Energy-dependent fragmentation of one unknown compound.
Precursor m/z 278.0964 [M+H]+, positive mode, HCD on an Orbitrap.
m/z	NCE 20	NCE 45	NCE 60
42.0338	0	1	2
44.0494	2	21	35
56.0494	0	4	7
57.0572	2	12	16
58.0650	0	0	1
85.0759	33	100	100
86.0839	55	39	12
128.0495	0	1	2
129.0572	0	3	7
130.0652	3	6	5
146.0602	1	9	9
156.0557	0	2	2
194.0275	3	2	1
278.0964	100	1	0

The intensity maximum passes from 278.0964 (C13H16N3O2S+) at low energy to 85.0759 (C4H9N2+) at high energy.
{"formula": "C13H15N3O2S", "class": "Organoheterocyclic compounds / Isoquinolines and derivatives", "name": "C-1", "smiles": "O=S(=O)(c1cccc2cnccc12)N1CCNCC1"}
